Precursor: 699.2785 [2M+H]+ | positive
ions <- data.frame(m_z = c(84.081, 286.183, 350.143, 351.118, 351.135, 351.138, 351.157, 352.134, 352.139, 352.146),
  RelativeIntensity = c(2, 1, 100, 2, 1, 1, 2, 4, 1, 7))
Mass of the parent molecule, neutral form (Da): 349.1348. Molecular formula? C18H23NO4S. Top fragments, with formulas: 350.143 C18H24NO4S+. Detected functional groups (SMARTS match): sulfonamide; benzene ring. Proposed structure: c1c(S(=O)(=O)NCC2CCCO2)ccc2cc(OCCC)ccc12. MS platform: Bruker timsTOF Pro 2. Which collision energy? 20 eV. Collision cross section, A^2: 268.6.
